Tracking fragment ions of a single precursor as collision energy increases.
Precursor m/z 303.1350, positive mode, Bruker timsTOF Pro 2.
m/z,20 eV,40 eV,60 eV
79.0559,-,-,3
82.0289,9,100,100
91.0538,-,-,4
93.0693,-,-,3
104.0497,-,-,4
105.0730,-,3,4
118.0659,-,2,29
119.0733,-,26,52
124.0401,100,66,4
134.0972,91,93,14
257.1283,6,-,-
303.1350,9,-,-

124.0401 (C6H6NO2+) rules the low-energy spectrum, and 82.0289 (C4H4NO+) rules the high-energy one.
Anyone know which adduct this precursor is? [M+H]+
What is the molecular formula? C16H18N2O4
Elucidated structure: o1nc(C)c(C(=O)N(C)C(Cc2ccccc2)C(=O)O)c1C
Known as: 2-[1-(3,5-dimethyl-1,2-oxazol-4-yl)-N-methylformamido]-3-phenylpropanoic acid
